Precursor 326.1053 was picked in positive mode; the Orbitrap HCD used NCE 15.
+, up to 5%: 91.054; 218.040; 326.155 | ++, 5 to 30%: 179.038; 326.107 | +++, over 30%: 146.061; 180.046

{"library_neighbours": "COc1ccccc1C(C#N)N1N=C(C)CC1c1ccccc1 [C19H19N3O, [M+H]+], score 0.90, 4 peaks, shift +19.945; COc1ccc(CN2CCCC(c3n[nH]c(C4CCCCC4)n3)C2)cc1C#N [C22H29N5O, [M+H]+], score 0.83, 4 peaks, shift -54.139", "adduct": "[M+H]+", "formula": "C18H16ClN3O", "fragments": "146.061 C9H8NO+", "smiles": "COc1ccccc1C(C#N)N1CCC(c2ccc(Cl)cc2)=N1"}
